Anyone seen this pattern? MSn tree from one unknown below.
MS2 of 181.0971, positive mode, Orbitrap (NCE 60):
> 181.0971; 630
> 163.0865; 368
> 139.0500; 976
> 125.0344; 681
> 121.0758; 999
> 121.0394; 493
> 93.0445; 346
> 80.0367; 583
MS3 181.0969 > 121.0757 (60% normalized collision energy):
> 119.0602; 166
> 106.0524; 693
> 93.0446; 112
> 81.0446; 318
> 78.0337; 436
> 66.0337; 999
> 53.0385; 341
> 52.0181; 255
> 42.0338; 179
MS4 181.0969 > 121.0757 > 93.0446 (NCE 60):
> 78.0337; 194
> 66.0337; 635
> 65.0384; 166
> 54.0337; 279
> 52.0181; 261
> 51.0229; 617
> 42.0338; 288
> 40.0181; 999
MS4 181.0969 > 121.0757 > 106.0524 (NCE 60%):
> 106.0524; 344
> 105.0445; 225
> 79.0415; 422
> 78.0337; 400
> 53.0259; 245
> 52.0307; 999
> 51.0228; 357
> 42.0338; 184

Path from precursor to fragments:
C9H13N2O2+ -(C2H4O2)-> C7H9N2+ -(C2H4)-> C5H5N2+
C9H13N2O2+ -(C2H4O2)-> C7H9N2+ -(CH3)-> C6H6N2+
Ion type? [M+H]+
Assigned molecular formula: C9H12N2O2
Which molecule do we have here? 5-Methyl-5H,6H,7H,8H-imidazo[1,2-a]pyridine-2-carboxylic acid
Identify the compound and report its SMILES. CC1CCCc2nc(C(=O)O)cn21
